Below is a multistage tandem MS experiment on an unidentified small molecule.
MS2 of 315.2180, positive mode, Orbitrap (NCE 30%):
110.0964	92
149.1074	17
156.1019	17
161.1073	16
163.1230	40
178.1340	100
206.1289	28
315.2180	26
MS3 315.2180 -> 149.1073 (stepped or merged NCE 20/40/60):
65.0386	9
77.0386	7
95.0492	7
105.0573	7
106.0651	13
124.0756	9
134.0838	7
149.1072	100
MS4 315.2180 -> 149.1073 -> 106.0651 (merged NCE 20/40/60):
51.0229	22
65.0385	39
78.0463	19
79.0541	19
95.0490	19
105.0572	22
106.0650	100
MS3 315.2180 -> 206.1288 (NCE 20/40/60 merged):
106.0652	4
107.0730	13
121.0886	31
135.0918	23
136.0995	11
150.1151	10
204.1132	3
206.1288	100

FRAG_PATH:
C18H27N4O+ -(C9H14N2O)-> C9H13N2+ -(C2H5N)-> C7H8N+
C18H27N4O+ -(C7H11N)-> C11H16N3O+
Adduct: [M+H]+
Formula: C18H26N4O
Smiles: C1Cc2ccnc(N(C)C)c2CN1C(=O)C12CCCC1NCC2
